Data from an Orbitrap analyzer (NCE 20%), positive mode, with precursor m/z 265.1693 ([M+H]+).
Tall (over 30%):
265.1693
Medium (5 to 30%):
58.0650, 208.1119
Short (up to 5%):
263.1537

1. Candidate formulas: C10H24N4O2S (+0.1 ppm), C8H18F2N8 (-0.9 ppm), C18H20N2 (-2.4 ppm)
2. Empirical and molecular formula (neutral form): C18H20N2
3. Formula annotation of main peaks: 208.1119 C15H14N+, 58.0650 C3H8N+
4. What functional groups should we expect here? tertiary amine; aniline nitrogen; benzene ring; piperazine
5. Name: mianserin
6. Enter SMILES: CN1CCN2c3ccccc3Cc3ccccc3C2C1
